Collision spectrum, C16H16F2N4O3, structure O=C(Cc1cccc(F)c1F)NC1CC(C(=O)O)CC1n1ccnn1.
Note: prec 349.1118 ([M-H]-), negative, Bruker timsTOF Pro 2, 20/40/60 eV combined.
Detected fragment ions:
- +++, > 30 %: 195.089 [C8H11N4O2-]	349.111 [C16H15F2N4O3-]
- ++, 5–30 %: 68.025 [C2H2N3-]	126.056 [C6H8NO2-]	127.037 [C7H5F2-]
- +, ≤ 5 %: 123.093	280.078 [C14H12F2NO3-]
CCS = 175.1
